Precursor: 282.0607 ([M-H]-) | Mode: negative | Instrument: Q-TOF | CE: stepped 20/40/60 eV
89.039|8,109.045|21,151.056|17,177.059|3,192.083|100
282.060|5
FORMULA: C13H14FNO3S
SMILES: Cc1ccc(C(=O)NC2(C(=O)O)CCSC2)cc1F
